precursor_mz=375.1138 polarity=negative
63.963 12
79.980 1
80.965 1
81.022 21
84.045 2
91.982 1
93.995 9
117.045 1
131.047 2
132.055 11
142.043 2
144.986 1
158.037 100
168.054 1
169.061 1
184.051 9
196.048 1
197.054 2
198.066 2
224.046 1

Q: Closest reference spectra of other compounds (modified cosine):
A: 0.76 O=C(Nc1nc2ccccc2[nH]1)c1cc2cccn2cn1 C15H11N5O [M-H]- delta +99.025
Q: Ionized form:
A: [M-H]-
Q: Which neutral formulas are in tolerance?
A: C25H16N2O2 (-0.3 ppm), C10H20N10O2S2 (-0.4 ppm), C17H20N4O4S (+1.5 ppm), C19H18F2N2O4 (-6.3 ppm), C22H20N2O2S (-9.2 ppm); 127 CHNOPSFCl formulas within 10 ppm
Q: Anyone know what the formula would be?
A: C17H20N4O4S
Q: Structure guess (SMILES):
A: CNS(=O)(=O)c1ccc(C(=O)Nc2nc3ccccc3n2C(C)(C)C)o1
Q: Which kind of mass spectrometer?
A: Bruker timsTOF Pro 2
Q: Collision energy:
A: 60 eV
Q: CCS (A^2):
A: 179.8
